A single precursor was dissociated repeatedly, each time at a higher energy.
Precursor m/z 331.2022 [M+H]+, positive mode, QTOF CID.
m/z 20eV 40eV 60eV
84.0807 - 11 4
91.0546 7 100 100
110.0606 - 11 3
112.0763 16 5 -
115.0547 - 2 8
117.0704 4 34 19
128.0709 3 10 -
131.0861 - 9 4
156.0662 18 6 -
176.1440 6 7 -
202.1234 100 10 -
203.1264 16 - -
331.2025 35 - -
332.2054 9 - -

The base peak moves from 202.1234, C13H16NO+, at the lowest energy to 91.0546, C7H7+, at the highest.
Fragments: 202.1234 C13H16NO+; 156.0662 C7H10NO3+; 117.0704 C9H9+; 112.0763 C6H10NO+; 110.0606 C6H8NO+; 91.0546 C7H7+; 84.0807 C5H10N+
Formula: C19H26N2O3
Smiles: O=C(O)C1CCN(C(=O)N2CCC(Cc3ccccc3)CC2)CC1
Name: 1-(4-benzylpiperidine-1-carbonyl)piperidine-4-carboxylic acid
